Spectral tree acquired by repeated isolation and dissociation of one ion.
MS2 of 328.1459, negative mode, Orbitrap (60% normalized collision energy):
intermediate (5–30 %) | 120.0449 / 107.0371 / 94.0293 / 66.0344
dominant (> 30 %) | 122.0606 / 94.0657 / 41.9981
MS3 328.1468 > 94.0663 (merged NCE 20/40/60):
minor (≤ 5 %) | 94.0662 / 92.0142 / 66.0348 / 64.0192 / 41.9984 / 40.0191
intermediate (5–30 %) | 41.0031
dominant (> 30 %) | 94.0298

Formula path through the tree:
C18H19FN3O2- -(C12H11FN2O2)-> C6H8N-
1. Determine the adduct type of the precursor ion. [M-H]-
2. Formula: C18H20FN3O2
3. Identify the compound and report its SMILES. CCc1cc(C(=O)NC2CCN(c3ccccc3F)C2)cc(=O)[nH]1
